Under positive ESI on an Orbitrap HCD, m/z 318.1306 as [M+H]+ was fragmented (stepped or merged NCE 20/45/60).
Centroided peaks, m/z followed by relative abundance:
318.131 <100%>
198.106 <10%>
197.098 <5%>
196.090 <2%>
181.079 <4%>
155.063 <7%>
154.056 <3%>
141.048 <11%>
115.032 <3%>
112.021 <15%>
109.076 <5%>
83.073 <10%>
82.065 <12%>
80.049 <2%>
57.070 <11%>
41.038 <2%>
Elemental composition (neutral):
C13H23N3O2S2
Which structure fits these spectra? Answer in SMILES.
CCCCS(=O)(=O)N1CCC(c2nnc(CC)s2)CC1
